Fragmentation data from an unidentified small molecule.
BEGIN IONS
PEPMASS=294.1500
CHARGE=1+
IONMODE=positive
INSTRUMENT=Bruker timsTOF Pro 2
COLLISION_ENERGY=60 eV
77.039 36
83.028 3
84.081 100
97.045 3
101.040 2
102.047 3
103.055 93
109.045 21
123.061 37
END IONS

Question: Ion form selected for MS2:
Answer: [M+H]+
Question: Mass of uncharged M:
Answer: 293.1427
Question: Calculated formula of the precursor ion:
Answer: C16H21FNO3+
Question: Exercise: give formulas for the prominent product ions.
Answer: 123.061 C8H8F+; 109.045 C7H6F+; 103.055 C8H7+; 97.045 C6H6F+; 84.081 C5H10N+; 77.039 C6H5+
Question: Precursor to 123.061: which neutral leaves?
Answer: C8H13NO3
Question: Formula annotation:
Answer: C16H20FNO3
Question: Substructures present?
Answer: carboxylic acid, amide, benzene ring, piperidine, aryl fluoride
Question: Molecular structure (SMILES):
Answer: CC(CC(=O)N1CCCCC1C(=O)O)c1ccccc1F
